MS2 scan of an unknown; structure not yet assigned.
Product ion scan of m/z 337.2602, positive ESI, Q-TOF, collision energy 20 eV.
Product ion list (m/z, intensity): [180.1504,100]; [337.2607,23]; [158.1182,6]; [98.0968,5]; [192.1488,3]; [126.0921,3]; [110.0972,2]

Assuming [M+H]+, subtracting the adduct gives 337.2602 - 1.0073 = 336.2529 Da for the neutral.
13 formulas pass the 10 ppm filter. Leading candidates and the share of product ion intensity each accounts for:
C18H32N4O2 +1.2 ppm, 100%
C16H37N2O3P -3.7 ppm, 96%
C11H29FN10O +5.8 ppm, 97%
The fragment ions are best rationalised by C18H32N4O2 (delta +1.2 ppm, RDBE 5).
Peak-by-peak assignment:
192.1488 C11H18N3+, loss of C7H15NO2
180.1504 C10H18N3+, loss of C8H15NO2
158.1182 C8H16NO2+, loss of C10H17N3
98.0968 C6H12N+, loss of C12H21N3O2
Annotated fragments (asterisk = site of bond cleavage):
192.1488 *CC1CCCN(C)C1c1cncn1C
180.1504 *C1CCCN(C)C1c1cncn1C
158.1182 *CNCC1(OC)CCOCC1
98.0968 *C1CCCN(C)C1*
It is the C18H32N4O2 compound drawn as COC1(CNCC2CCCN(C)C2c2cncn2C)CCOCC1.
